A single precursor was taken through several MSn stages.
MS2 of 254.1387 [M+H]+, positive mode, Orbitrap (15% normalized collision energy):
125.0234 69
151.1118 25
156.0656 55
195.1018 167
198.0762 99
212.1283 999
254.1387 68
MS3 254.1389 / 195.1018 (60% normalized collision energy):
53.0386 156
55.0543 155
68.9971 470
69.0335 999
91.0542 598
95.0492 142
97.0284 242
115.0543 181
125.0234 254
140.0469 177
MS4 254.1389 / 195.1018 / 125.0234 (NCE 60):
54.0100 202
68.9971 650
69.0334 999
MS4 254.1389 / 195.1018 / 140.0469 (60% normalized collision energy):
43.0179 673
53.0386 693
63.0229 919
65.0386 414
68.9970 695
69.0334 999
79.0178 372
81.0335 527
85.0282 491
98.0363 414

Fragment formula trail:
C13H20NO4+, minus C2H5NO gives C11H15O3+, minus C5H10 gives C6H5O3+
C13H20NO4+, minus C2H5NO gives C11H15O3+, minus C4H7 gives C7H8O3+
Write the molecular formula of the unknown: C13H19NO4. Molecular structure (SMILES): CCC(C)C(NC(C)=O)c1cc(OC)cc(=O)o1. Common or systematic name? Campyrone A. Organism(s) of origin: Aspergillus niger.
